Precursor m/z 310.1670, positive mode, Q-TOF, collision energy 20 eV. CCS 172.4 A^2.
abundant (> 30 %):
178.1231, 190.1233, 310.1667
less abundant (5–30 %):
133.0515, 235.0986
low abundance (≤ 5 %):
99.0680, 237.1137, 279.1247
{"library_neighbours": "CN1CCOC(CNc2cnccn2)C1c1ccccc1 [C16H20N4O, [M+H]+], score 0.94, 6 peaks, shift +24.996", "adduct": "[M+H]+", "candidate_formulas": "C17H19N5O (+2.5 ppm), C12H19F4N5 (+6.7 ppm), C14H23N5OS (-8.4 ppm); 21 CHNOPSFCl formulas within 10 ppm", "formula": "C17H19N5O", "fragments": "190.1233 C12H16NO+, 178.1231 C11H16NO+, 133.0515 C6H5N4+", "rdbe": "11", "name": "3-({[(2S,3S)-4-methyl-3-phenylmorpholin-2-yl]methyl}amino)pyrazine-2-carbonitrile", "smiles": "CN1CCOC(CNc2nccnc2C#N)C1c1ccccc1"}
